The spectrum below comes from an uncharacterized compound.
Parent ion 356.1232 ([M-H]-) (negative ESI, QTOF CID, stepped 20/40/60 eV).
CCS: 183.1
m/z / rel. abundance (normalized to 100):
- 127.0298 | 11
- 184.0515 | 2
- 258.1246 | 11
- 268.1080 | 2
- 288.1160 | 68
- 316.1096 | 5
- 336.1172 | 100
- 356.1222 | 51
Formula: C16H18F3N3O3
Smiles: CN(CC1CCCO1)C(=O)c1ccc2c(c1)[nH]c(=O)n2CC(F)(F)F
